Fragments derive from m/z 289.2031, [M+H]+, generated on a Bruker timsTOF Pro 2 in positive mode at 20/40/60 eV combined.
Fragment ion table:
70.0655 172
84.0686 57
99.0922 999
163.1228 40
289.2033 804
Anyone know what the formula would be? C16H24N4O
SMILES: c1cc(C2CCN(C(=O)CN3CCNCC3)CC2)ccn1
